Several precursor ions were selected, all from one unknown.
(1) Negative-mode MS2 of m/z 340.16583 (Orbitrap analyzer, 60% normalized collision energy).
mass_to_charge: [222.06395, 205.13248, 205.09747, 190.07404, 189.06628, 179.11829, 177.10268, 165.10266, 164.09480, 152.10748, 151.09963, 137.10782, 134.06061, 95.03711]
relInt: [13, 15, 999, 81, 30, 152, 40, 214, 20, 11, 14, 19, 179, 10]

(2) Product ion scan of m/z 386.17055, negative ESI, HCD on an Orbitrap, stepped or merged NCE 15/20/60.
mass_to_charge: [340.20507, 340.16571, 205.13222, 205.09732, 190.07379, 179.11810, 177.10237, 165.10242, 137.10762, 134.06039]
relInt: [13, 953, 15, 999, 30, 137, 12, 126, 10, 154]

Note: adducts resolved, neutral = 341.1731 from 340.16583 as [M-H]-; 341.1723 from 386.17055 as [M+HCOO]-.
MolecularFormula: C19H23N3O3. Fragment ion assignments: from the [M-H]- precursor, 205.09747 C11H13N2O2-; 190.07404 C10H10N2O2-; 179.11829 C10H15N2O-; 165.10266 C9H13N2O-; 134.06061 C8H8NO-. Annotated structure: CC(=O)c1cccc(NC(=O)Cn2c(C)nc(C(C)(C)C)cc2=O)c1.
